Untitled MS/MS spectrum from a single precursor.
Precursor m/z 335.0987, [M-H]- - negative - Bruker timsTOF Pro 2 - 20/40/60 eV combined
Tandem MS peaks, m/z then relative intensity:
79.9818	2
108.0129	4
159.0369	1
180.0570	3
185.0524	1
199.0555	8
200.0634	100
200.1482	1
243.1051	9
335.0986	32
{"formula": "C15H17FN4O2S", "smiles": "CCS(=O)(=O)NCCNc1c(C#N)cnc2c(C)cc(F)cc12"}
